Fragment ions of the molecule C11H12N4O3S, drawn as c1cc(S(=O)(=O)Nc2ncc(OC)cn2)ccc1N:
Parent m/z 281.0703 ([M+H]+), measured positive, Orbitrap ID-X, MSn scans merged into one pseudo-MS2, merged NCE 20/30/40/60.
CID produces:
281.0700[83%] "C11H13N4O3S+"
215.0926[62%]
206.0229[23%]
200.0691[11%]
172.0743[48%]
156.0111[100%] "C6H6NO2S+"
126.0661[70%] "C5H8N3O+"
111.0426[22%] "C4H5N3O+"
110.0598[23%]
108.0443[70%]
93.0571[13%] "C6H7N+"
92.0493[85%] "C6H6N+"
83.0477[28%] "C3H5N3+"
80.0493[57%]
65.0384[78%]
53.0385[23%]
